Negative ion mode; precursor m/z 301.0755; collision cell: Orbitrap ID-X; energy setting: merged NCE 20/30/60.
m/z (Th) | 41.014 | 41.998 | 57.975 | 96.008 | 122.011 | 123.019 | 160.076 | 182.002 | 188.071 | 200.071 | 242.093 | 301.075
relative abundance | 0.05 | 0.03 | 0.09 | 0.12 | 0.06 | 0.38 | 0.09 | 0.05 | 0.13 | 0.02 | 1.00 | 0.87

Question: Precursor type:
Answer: [M-H]-
Question: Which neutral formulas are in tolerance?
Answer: C13H18O6S (+1.2 ppm), C15H15N2O3P (+2.5 ppm), C14H14N4O2S (-3.2 ppm), C10H16F2O8 (+4.8 ppm), C14H11F5N2 (-4.8 ppm); 25 CHNOPSFCl formulas within 5 ppm
Question: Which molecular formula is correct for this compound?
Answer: C14H14N4O2S
Question: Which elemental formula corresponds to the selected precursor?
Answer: C14H13N4O2S-
Question: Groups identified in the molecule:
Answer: amide; lactam; benzene ring
Question: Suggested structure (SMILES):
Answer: Cc1ccc(N2CC(C(=O)Nc3nncs3)CC2=O)cc1
Question: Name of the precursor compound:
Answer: 1-(4-methylphenyl)-5-oxo-N-(1,3,4-thiadiazol-2-yl)pyrrolidine-3-carboxamide
